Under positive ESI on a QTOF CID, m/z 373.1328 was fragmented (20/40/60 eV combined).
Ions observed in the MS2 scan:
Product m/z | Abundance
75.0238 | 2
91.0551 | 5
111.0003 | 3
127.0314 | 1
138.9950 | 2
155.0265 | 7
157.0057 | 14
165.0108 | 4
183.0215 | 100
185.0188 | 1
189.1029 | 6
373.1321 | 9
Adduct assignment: [M+H]+
Precursor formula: C20H22ClN2O3+
How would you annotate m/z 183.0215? C9H8ClO2+
Top-ranked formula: C20H21ClN2O3
Q: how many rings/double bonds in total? 11
Translate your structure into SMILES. CC(=O)Nc1cccc2c1CCN(Cc1cc(Cl)c3c(c1)OCCO3)C2
